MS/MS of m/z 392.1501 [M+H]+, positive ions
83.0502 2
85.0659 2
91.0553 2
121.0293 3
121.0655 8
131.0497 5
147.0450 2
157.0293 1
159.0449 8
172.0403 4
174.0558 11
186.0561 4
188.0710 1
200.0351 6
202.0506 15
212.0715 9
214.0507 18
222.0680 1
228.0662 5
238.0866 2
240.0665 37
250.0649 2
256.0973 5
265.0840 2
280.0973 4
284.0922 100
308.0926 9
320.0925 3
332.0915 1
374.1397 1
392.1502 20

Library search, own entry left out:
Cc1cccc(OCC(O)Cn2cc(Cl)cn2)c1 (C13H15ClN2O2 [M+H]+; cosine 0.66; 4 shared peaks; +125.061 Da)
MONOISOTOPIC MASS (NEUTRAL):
391.1420
Which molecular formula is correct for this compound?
C23H21NO5
Identify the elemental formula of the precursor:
C23H22NO5+
What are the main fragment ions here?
284.0922 C16H14NO4+, 240.0665 C14H10NO3+, 214.0507 C12H8NO3+
Resolved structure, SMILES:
c1ccc2c(=O)c3c(oc2c1)C(=O)N(CC1CCCO1)C3c1ccc(OC)cc1
Instrument:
Bruker timsTOF Pro 2
Energy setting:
stepped 20/40/60 eV
Collision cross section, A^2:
194.9
